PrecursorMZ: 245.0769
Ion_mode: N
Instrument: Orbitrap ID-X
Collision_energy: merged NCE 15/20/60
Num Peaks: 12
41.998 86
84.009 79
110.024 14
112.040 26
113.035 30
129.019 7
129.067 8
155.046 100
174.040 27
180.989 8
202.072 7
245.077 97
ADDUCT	[M-H]-
NEUTRAL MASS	246.0852
FORMULA	C9H14N2O6
DIAGNOSTIC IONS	41.998 = cyanate
CLASS	Organic oxygen compounds > Organooxygen compounds > Carbohydrates and carbohydrate conjugates
NAME	5,6-Dihydrouridine
SMILES	O=C1CCN(C2OC(CO)C(O)C2O)C(=O)N1
